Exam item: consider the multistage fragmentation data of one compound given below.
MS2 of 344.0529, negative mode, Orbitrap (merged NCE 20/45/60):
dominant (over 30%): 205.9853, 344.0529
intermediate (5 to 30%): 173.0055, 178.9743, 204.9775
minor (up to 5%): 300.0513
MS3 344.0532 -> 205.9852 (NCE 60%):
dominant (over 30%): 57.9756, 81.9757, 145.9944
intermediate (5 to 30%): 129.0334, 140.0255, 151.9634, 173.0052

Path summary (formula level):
C16H14N3O2S2- -(C8H10O2)-> C8H4N3S2-
adduct: [M-H]-
formula: C16H15N3O2S2
smiles: O=C(Nc1nc2ccc3scnc3c2s1)C1OCC2CCCC21
